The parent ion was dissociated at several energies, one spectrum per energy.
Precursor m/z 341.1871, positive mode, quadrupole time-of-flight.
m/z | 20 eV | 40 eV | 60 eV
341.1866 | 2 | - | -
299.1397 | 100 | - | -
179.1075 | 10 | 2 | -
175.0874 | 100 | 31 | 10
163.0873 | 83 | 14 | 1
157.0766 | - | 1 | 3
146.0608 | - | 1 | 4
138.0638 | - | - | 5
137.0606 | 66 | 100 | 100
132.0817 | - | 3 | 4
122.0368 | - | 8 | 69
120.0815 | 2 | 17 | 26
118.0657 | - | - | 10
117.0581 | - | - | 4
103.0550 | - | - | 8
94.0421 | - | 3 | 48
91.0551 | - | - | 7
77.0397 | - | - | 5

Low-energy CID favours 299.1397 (C17H19N2O3+), whereas high-energy CID favours 137.0606 (C8H9O2+).
In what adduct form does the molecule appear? [M+H]+. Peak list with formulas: 299.1397 C17H19N2O3+, 175.0874 C10H11N2O+, 163.0873 C9H11N2O+, 137.0606 C8H9O2+, 122.0368 C7H6O2+, 120.0815 C8H10N+, 94.0421 C6H6O+. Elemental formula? C20H24N2O3. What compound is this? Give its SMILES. COc1cc(CNc2ccc3c(c2)C(=O)NCC3)ccc1OC(C)C. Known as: 7-({[3-methoxy-4-(propan-2-yloxy)phenyl]methyl}amino)-1,2,3,4-tetrahydroisoquinolin-1-one.
